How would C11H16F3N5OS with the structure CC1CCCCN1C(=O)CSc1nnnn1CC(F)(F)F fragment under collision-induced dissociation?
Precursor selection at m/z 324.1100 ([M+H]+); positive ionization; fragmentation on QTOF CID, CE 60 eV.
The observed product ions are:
Intense (> 30 %)	98.097 [C6H12N+] 126.092 [C7H12NO+] 130.069 [C6H12NS+]
Moderate (5–30 %)	69.070 [C5H9+] 70.066 [C4H8N+] 81.070 [C6H9+] 83.086 [C6H11+] 102.038 [C4H8NS+]
